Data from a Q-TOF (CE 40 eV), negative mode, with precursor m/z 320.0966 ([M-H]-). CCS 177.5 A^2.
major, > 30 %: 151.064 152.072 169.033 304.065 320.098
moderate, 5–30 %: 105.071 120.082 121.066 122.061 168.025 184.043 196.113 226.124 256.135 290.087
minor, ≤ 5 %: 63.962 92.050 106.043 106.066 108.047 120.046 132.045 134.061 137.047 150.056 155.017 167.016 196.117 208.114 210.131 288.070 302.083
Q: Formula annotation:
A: C16H19NO4S
Q: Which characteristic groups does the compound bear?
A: alcohol; aniline nitrogen; sulfonamide; benzene ring
Q: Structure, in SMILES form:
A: CCc1cccc(S(=O)(=O)Nc2cc(CO)cc(CO)c2)c1
